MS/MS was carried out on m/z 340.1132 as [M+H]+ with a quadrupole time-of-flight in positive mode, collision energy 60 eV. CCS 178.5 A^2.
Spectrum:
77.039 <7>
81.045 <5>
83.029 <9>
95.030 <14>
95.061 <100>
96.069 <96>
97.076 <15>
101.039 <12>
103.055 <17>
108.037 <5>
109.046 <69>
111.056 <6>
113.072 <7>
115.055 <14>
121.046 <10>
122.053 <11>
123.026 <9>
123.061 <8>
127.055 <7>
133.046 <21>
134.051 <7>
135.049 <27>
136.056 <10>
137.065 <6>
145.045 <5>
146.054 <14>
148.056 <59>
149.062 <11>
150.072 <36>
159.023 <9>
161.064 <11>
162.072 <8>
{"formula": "C15H18FN3O3S", "smiles": "Cc1c(S(=O)(=O)N2CCOC(c3ccc(F)cc3)C2)cnn1C", "name": "4-[(1,5-dimethyl-1H-pyrazol-4-yl)sulfonyl]-2-(4-fluorophenyl)morpholine"}
